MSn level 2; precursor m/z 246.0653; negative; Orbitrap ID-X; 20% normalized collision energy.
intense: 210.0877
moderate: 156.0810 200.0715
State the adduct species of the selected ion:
[M+Cl]-
Exact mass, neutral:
211.0957
Neutral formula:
C9H13N3O3
Annotated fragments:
210.0877 C9H12N3O3-
Structural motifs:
carboxylic acid
Please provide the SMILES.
Cn1cc(C2OCCCC2C(=O)O)nn1
